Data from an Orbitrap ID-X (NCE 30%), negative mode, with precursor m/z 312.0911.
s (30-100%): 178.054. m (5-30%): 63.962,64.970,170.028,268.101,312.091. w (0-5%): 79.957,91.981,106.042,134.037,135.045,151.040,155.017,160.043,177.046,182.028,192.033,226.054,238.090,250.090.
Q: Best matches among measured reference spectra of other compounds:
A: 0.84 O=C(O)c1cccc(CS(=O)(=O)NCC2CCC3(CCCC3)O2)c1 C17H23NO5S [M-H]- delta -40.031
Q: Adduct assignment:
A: [M-H]-
Q: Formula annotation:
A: C14H19NO5S
Q: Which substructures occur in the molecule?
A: carboxylic acid, sulfonamide, benzene ring
Q: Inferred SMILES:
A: O=C(O)c1ccc(CS(=O)(=O)NCCC2CCCO2)cc1
